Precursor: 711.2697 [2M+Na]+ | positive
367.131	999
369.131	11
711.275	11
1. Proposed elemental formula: C18H21ClN4O
2. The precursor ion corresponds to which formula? C36H42Cl2N8NaO2+
3. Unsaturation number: 10
4. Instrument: Bruker timsTOF Pro 2
5. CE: 20 eV
6. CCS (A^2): 277.2
